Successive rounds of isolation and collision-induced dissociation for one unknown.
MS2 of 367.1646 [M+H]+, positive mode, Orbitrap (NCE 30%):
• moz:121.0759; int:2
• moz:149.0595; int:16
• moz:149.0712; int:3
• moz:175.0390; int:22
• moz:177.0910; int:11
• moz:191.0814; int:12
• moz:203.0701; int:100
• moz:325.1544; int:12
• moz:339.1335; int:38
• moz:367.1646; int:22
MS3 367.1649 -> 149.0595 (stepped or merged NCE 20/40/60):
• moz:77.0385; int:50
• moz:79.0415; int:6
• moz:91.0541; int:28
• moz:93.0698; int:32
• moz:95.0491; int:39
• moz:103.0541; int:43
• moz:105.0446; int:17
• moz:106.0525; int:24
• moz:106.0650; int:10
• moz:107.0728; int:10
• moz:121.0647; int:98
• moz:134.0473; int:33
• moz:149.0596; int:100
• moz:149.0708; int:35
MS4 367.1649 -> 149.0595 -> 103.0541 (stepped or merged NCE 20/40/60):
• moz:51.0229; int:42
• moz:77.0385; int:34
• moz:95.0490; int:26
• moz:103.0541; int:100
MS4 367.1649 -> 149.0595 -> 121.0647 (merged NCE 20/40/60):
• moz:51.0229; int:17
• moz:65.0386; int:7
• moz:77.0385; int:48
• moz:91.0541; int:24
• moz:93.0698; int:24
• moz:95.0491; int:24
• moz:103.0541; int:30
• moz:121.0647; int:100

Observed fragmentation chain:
C21H23N2O4+ -(C12H14N2O2)-> C9H9O2+ -(CH2O2)-> C8H7+
C21H23N2O4+ -(C12H14N2O2)-> C9H9O2+ -(CO)-> C8H9O+
formula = C21H22N2O4
smiles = CCOc1ccc2oc(C)c(C(=O)Nc3ccc(N(C)C(C)=O)cc3)c2c1
name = 5-ETHOXY-2-METHYL-N-[4-(N-METHYLACETAMIDO)PHENYL]-1-BENZOFURAN-3-CARBOXAMIDE
